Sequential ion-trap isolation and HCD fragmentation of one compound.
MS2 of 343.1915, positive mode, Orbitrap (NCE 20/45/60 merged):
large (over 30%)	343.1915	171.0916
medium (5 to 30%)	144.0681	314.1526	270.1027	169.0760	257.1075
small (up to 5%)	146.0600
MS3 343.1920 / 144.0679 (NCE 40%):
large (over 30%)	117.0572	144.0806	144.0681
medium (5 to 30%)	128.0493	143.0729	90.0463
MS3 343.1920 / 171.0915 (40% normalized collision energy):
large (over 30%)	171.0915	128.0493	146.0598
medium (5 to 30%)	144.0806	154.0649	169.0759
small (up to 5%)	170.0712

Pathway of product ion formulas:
C22H23N4+, minus C13H15N2 gives C9H8N2+
C22H23N4+, minus C11H12N2 gives C11H11N2+
Adduct: [M+H]+
Formula: C22H22N4
Smiles: CCn1c(=NN=c2ccc3ccccc3n2CC)ccc2ccccc21
